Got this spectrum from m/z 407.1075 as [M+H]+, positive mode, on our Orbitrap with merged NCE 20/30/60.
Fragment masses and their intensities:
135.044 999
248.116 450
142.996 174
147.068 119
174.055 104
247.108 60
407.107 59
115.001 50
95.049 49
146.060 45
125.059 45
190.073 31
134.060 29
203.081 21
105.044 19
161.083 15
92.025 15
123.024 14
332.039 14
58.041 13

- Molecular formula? C19H19FN2O5S
- Suggested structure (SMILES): COCCNc1oc(-c2ccc(OC)cc2)nc1S(=O)(=O)c1ccc(F)cc1
